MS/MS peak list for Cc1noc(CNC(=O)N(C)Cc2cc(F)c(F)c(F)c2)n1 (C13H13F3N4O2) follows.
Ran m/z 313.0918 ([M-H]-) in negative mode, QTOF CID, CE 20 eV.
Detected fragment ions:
Big peaks (over 30%):
97.0047,98.0123,99.0202,313.0923
Mid-size peaks (5 to 30%):
131.0113,170.0218,202.0493,227.0463
Small peaks (up to 5%):
71.0248,140.0473,145.0268,200.0326
